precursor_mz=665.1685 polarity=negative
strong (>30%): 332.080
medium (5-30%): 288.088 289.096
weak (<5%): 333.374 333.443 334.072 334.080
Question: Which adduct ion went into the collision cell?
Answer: [2M-H]-
Question: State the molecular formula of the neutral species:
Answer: C16H16ClN3O3
Question: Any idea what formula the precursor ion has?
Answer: C32H31Cl2N6O6-
Question: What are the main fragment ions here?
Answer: 332.080 C16H15ClN3O3-
Question: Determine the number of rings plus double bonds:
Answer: 10
Question: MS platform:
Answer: Bruker timsTOF Pro 2
Question: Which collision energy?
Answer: 40 eV
Question: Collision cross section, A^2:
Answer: 242.4
